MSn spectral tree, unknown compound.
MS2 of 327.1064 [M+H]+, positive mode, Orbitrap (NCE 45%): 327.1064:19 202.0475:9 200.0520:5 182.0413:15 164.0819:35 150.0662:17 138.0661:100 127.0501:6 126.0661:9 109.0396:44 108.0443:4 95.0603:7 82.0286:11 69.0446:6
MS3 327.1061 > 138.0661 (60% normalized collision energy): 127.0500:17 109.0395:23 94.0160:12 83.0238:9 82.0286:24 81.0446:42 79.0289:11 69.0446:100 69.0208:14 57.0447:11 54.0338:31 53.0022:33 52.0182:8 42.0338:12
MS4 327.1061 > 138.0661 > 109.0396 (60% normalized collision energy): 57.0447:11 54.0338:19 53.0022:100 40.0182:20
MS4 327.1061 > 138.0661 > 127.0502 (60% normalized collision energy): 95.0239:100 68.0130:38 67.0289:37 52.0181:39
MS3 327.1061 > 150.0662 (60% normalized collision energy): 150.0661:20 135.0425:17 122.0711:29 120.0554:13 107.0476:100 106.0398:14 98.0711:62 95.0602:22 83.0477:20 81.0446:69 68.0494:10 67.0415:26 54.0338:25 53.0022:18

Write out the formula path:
C14H14F3N4O2+ -(C8H6F3NO)-> C6H8N3O+ -(CH3N)-> C5H5N2O+
C14H14F3N4O2+ -(C7H6F3NO)-> C7H8N3O+
Q: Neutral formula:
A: C14H13F3N4O2
Q: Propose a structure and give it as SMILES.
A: COc1ccnc(N2CC(Oc3ccnc(C(F)(F)F)c3)C2)n1
